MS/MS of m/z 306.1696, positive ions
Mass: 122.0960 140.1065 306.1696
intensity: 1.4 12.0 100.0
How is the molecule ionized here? [M+H]+
Calculate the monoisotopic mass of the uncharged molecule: 305.1627
Which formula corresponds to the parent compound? C17H23NO4
To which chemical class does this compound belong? Alkaloids and derivatives > Tropane alkaloids
Library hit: anisodamine
Structure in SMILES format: O=C(OC1CC2CC(O)C(C1)N2C)C(CO)c1ccccc1
Usual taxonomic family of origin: Solanaceae
Instrument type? Orbitrap ID-X
Collision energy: 20% (normalized)
